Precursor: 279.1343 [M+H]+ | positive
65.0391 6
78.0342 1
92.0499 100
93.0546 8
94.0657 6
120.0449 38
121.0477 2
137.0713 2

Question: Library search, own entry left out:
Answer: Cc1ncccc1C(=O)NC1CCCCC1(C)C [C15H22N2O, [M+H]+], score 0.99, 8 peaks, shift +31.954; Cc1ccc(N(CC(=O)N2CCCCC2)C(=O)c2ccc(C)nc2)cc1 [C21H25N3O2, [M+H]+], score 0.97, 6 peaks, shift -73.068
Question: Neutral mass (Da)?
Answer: 278.1267
Question: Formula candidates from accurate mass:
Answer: C14H18N2O4 (+1.3 ppm), C12H20F2N2OS (+2.1 ppm), C12H23O5P (-4.6 ppm); 18 CHNOPSFCl formulas within 10 ppm
Question: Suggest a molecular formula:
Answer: C14H18N2O4
Question: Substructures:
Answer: carboxylic acid; amide; pyridine
Question: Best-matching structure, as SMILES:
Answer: Cc1ccncc1C(=O)NC1(CC(=O)O)CCOCC1
Question: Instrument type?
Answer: Bruker timsTOF Pro 2
Question: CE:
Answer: 60 eV
Question: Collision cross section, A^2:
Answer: 166.2
